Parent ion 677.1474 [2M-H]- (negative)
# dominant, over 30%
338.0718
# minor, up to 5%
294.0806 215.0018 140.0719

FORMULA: C15H17NO6S
FRAGMENTS: 294.0806 C14H16NO4S-
SMILES: O=C(O)C1CC2CCC1N2S(=O)(=O)c1cccc2c1OCCO2
INSTRUMENT: Bruker timsTOF Pro 2
COLLISION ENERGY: stepped 20/40/60 eV
CCS: 242.0
